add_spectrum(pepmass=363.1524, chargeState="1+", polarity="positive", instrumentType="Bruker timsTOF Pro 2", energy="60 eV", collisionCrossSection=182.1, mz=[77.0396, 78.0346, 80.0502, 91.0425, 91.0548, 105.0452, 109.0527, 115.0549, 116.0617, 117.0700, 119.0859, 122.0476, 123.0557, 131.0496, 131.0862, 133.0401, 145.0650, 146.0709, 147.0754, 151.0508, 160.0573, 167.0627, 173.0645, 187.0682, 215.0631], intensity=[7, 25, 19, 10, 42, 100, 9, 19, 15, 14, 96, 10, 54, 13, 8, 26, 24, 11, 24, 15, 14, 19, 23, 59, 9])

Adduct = [M+H]+
Neutral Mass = 362.1442
Precursor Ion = C19H21F2N2O3+
Formula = C19H20F2N2O3
Rdbe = 10
Groups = amide; benzene ring; pyridine
Smiles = Cc1cc2c(cc1C)OC(C(=O)NCc1ccnc(OCC(F)F)c1)C2
